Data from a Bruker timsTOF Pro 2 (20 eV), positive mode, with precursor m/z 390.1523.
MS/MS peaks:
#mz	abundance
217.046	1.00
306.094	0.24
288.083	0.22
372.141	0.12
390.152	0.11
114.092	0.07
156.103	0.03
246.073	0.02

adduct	[M+H]+
precursor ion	C21H22F2NO4+
fragments	372.141 C21H20F2NO3+, 306.094 C16H14F2NO3+, 288.083 C16H12F2NO2+, 217.046 C13H7F2O+, 114.092 C6H12NO+
neutral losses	H2O (water) to 372.141
formula	C21H21F2NO4
groups	carboxylic acid; amide; benzene ring; aryl fluoride
smiles	O=C(O)CCN(C(=O)c1ccc(-c2ccc(F)cc2)cc1F)C1CCOCC1
name	3-(1-{3,4'-difluoro-[1,1'-biphenyl]-4-yl}-N-(oxan-4-yl)formamido)propanoic acid
